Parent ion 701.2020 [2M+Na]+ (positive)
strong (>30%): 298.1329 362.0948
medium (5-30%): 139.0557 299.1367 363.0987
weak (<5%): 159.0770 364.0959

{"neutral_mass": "339.1053", "formula": "C15H18FN3O3S", "precursor_ion": "C30H36F2N6NaO6S2+", "smiles": "COc1ccc(CS(=O)(=O)c2nnc3n2CCCCC3)cc1F", "instrument": "Bruker timsTOF Pro 2", "collision_energy": "40 eV", "ccs": "248.9"}
